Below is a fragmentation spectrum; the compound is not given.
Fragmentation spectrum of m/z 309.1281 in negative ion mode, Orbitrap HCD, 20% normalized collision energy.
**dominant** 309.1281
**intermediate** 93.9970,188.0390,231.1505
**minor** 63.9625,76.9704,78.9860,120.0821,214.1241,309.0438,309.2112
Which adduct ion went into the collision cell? [M-H]-. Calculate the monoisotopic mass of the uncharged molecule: 310.1351. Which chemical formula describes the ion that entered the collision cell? C15H21N2O3S-. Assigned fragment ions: 231.1505 C14H19N2O-, 188.0390 C7H10NO3S-, 120.0821 C8H10N-, 93.9970 CH4NO2S-, 78.9860 CH3O2S-. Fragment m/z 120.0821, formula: C8H10N-. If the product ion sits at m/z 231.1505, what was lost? CH2O2S. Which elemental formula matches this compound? C15H22N2O3S. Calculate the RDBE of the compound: 6. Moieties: amide; sulfonamide; benzene ring; piperidine. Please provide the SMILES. Cc1cc(C)cc(NC(=O)C2CCN(S(C)(=O)=O)CC2)c1.
